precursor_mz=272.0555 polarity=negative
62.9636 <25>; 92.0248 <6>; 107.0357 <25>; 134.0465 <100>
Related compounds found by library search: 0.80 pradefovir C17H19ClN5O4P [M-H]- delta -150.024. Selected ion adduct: [M-H]-. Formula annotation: C8H12N5O4P. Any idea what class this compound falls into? Imidazopyrimidines / Purines and purine derivatives. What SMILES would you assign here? Nc1ncnc2c1ncn2CCOCP(=O)(O)O. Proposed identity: Adefovir. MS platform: Orbitrap ID-X. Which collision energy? NCE 60%.
